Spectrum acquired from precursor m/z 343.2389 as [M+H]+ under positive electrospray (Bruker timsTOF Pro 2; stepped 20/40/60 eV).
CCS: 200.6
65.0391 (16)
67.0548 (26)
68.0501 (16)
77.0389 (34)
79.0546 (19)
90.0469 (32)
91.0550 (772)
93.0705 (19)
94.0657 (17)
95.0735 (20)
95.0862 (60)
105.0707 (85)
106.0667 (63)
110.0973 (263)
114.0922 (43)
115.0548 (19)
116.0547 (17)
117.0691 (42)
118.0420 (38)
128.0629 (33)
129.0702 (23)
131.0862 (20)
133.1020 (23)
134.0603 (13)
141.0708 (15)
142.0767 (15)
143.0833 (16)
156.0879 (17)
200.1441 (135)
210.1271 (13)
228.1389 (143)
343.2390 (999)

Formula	C21H30N2O2
Precursor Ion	C21H31N2O2+
Smiles	CC1CN(Cc2ccc(C(=O)NC(C3CC3)C3CC3)cc2)CC(C)O1
